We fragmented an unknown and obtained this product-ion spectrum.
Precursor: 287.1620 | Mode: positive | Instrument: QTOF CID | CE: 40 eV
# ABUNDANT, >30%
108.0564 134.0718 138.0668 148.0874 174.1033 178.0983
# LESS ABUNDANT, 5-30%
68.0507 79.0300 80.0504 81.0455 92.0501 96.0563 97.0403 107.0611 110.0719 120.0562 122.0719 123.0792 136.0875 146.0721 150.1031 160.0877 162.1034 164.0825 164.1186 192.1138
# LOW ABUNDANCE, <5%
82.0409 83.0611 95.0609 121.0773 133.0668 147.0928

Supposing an [M+H]+ ion, M works out to 287.1620 - 1.0073 = 286.1547 Da.
10 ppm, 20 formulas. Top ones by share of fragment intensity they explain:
C14H18N6O +1.8 ppm, 100%
C11H19FN6O2 -2.2 ppm, 83%
C12H23N4O2P -4.0 ppm, 83%
Looks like C14H18N6O is the answer: fragments fit, +1.8 ppm, RDBE 9.
Can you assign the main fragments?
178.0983 C9H12N3O+, loss of C5H7N3
174.1033 C10H12N3+, loss of C4H7N3O
160.0877 C9H10N3+, loss of C5H9N3O
148.0874 C8H10N3+, loss of C6H9N3O
146.0721 C8H8N3+, loss of C6H11N3O
138.0668 C6H8N3O+, loss of C8H11N3
134.0718 C7H8N3+, loss of C7H11N3O
108.0564 C5H6N3+, loss of C9H13N3O
96.0563 C4H6N3+, loss of C10H13N3O
Bond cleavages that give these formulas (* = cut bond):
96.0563 *Nc1ncccn1
The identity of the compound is c1cnc(NCC2CCC(c3nc(C4CC4)n[nH]3)O2)nc1, formula C14H18N6O.
